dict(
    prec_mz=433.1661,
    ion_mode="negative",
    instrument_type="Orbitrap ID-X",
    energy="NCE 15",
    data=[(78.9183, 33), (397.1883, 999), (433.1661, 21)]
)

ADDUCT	[M+Cl]-
NEUTRAL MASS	398.1954
FORMULA	C21H26N4O4
FRAGMENTS	397.1883 C21H25N4O4-
RDBE	11
SMILES	CC(C)(C)N1C(=O)CC(CNC(=O)c2cccc(C(=O)O)c2)C1c1cnn(C)c1
